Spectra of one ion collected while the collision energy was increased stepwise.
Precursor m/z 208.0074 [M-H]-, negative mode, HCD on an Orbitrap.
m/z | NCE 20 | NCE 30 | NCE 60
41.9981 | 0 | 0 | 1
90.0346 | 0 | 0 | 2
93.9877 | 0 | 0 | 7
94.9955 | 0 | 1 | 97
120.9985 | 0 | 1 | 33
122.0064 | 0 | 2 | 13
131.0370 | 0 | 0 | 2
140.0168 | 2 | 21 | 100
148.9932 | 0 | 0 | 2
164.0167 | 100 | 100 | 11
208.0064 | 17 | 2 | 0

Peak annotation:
140.0168 C6H6NOS-, 122.0064 C6H4NS-, 120.9985 C6H3NS-
Deduce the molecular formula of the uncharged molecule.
C9H7NO3S
Please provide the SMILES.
O=C1CSc2ccc(C(=O)O)cc2N1
